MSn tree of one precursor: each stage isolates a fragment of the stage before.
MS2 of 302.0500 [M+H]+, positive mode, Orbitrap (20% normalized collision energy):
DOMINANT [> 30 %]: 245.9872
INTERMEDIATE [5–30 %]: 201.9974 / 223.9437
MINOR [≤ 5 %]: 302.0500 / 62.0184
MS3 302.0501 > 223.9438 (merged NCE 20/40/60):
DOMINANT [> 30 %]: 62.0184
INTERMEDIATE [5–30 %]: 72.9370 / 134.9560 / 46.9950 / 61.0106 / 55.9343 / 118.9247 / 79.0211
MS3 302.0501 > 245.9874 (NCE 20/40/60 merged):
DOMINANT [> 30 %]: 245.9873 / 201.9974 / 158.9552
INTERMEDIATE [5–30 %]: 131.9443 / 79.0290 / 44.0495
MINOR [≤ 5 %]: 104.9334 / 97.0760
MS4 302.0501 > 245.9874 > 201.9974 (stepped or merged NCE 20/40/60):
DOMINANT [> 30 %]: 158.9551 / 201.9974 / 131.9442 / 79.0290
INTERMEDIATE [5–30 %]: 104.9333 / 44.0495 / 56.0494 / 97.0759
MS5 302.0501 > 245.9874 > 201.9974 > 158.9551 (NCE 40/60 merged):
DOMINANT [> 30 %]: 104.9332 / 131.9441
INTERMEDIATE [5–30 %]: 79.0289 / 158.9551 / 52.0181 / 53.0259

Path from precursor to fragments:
C11H17BrN3O2+ -(C4H14O)-> C7H3BrN3O+
C11H17BrN3O2+ -(C4H8)-> C7H9BrN3O2+ -(CO2)-> C6H9BrN3+ -(C2H5N)-> C4H4BrN2+
formula: C11H16BrN3O2
smiles: CC(C)(C)OC(=O)N1CCn2cnc(Br)c2C1
